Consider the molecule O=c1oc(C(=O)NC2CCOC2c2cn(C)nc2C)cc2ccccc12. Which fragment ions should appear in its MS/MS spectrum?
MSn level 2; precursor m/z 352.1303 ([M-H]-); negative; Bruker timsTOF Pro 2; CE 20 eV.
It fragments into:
# intense
352.130 [C19H18N3O4-]	145.030 [C9H5O2-]
# moderate
206.094 [C10H12N3O2-]	101.040 [C8H5-]
CCS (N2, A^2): 192.5
